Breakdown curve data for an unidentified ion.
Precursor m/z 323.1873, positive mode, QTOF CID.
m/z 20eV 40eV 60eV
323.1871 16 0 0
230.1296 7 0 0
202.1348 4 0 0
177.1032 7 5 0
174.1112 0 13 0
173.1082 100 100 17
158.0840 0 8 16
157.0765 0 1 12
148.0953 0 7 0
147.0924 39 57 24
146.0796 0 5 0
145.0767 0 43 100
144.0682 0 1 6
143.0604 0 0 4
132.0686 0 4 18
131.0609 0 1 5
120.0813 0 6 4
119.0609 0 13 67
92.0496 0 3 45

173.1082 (C11H13N2+) is most intense at low collision energy but is overtaken by 145.0767 (C9H9N2+) at high collision energy.
Q: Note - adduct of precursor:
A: [M+H]+
Q: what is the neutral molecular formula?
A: C19H22N4O
Q: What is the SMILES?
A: CCn1c(C(C)NCC(=O)Nc2ccccc2)nc2ccccc21
Q: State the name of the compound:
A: 2-{[1-(1-ethyl-1H-1,3-benzodiazol-2-yl)ethyl]amino}-N-phenylacetamide
